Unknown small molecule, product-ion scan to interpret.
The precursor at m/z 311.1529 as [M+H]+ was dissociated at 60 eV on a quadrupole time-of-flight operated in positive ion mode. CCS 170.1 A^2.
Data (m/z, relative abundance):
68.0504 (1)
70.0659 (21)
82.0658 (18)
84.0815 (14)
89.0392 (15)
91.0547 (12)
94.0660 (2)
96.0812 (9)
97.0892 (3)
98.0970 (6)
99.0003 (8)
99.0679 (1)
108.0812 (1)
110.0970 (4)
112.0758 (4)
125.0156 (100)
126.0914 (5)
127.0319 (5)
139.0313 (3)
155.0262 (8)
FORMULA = C16H23ClN2O2
SMILES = N1(C(=O)COc2cccc(Cl)c2C)CCCC(CNC)C1
